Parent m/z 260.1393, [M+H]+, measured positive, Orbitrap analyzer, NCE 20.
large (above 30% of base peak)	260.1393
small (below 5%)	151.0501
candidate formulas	C14H17N3O2 (-0.2 ppm), C11H21ClF3N (+2.2 ppm), C7H17N9S (-2.9 ppm), C9H20F3N3S (-3.8 ppm), C11H18FN3O3 (-4.6 ppm); 8 CHNOPSFCl formulas within 5 ppm
formula	C14H17N3O2
groups	methoxy; pyridine
smiles	COc1cc(-c2noc(C(C)(C)C3CC3)n2)ccn1
